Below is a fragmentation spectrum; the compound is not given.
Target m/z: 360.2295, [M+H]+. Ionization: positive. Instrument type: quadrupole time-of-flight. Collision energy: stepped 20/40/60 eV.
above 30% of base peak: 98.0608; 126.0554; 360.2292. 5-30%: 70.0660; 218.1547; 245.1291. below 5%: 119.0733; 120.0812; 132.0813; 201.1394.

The [M+H]+ assignment implies a neutral mass of 360.2295 - 1.0073 = 359.2222 Da.
Even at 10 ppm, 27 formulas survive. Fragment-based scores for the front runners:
C17H30FN3O4 +0.5 ppm, 22%
C18H34NO4P -0.9 ppm, 22%
C20H29N3O3 +3.7 ppm, 41%
C14H30N7O2P +6.6 ppm, 28%
C13H26FN9O2 +8.0 ppm, 39%
The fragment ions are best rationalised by C20H29N3O3 (delta +3.7 ppm, RDBE 8).
Fragment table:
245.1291 C14H17N2O2+, loss of C6H13NO
218.1547 C14H20NO+, loss of C6H10N2O2
201.1394 C13H17N2+, loss of C7H13NO3
126.0554 C6H8NO2+, loss of C14H22N2O
120.0812 C8H10N+, loss of C12H20N2O3
98.0608 C5H8NO+, loss of C15H22N2O2
70.0660 C4H8N+, loss of C16H22N2O3; pyrrolinium (proline/pyrrolidine immonium)
Candidate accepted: CC1CN(Cc2ccc(CNC(=O)CN3CCCC3=O)cc2)CC(C)O1, C20H29N3O3.
